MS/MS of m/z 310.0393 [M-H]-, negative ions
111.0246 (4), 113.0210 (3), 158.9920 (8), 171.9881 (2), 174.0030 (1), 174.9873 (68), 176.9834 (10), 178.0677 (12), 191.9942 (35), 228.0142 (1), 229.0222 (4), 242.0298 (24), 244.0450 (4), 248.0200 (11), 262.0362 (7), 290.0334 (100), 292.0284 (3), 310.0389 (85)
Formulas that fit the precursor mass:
C11H15F2NO3S2 (+1.4 ppm), C11H13ClF3N3S (-1.6 ppm), C8H13F4NO5S (+4.9 ppm), C9H12F2N3O5P (-5.4 ppm); 69 CHNOPSFCl formulas within 10 ppm
Write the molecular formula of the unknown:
C11H15F2NO3S2
Which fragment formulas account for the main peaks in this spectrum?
290.0334 C11H13FNO3S2-, 248.0200 C9H8F2NO3S-, 242.0298 C10H9FNO3S-
Rings/DBs:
4
Elucidated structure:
CSCC(C)(O)CNS(=O)(=O)c1ccc(F)cc1F
Instrument:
Bruker timsTOF Pro 2
Collision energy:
20 eV
CCS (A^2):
163.1
